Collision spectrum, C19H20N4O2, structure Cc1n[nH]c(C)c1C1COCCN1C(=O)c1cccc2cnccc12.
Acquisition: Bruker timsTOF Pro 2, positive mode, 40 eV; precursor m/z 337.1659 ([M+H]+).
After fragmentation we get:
{"Mz": [337.1652,252.1130,199.0864,180.1156,171.0928,158.0605,156.0816,156.0448,155.0607,143.0731,139.0870,130.0644,129.0559,128.0499,123.0918,109.0758],
 "h": [4,18,38,2,4,28,4,100,3,30,27,7,10,17,10,3],
 "assignment": ["C19H21N4O2+","","C12H11N2O+","","C11H11N2+","C10H8NO+","","C10H6NO+","C10H7N2+","","C7H11N2O+","C9H8N+","C9H7N+","C9H6N+","C7H11N2+","C6H9N2+"]}
